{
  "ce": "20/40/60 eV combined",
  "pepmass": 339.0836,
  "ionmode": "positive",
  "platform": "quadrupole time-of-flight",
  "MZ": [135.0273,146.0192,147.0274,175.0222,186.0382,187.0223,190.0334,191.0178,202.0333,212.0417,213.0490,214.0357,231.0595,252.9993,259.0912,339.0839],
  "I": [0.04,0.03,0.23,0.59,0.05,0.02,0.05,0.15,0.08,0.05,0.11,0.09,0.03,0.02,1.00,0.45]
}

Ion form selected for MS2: [M+H]+
Candidate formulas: C15H18N2O3S2 (+1.3 ppm), C14H20ClFO4S (+2.5 ppm), C10H19ClF3N2O3P (-3.2 ppm), C12H20Cl2N4OS (+8.4 ppm), C18H11F5O (+9.8 ppm); 107 CHNOPSFCl formulas within 10 ppm
Composition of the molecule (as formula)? C15H18N2O3S2
MS2 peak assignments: 259.0912 C14H15N2OS+; 213.0490 C12H9N2S+; 202.0333 C11H8NOS+; 190.0334 C10H8NOS+; 186.0382 C11H8NS+; 175.0222 C10H7OS+; 147.0274 C9H7S+; 135.0273 C8H7S+
Substructure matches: amide; sulfone; primary amine; benzene ring; pyrrolidine; thiophene
Assigned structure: CS(=O)(=O)Cc1c(C(=O)N2CCC(N)C2)sc2ccccc12
